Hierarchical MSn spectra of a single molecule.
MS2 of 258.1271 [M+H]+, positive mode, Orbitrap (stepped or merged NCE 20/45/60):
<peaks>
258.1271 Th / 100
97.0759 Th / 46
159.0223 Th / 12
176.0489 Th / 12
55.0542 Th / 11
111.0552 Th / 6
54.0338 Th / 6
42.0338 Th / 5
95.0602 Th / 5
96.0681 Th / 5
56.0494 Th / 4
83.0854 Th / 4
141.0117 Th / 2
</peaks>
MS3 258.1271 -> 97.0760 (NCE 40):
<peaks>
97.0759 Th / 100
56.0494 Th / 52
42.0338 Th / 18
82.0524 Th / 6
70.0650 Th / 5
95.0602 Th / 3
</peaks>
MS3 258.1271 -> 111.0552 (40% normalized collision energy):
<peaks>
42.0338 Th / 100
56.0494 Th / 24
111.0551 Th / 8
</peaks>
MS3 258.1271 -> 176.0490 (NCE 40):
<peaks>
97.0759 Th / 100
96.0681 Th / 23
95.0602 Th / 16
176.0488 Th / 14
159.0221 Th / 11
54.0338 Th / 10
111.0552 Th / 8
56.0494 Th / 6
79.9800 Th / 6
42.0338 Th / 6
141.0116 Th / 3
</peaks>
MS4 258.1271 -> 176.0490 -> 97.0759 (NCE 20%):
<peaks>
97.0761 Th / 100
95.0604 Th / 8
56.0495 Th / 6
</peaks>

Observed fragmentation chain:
C11H20N3O2S+ -(C6H11NO2S)-> C5H9N2+
C11H20N3O2S+ -(C6H10)-> C5H10N3O2S+ -(HNO2S)-> C5H9N2+
What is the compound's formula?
C11H19N3O2S
Suggested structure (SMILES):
Cc1n[nH]c(C)c1S(=O)(=O)NCC1CCCC1
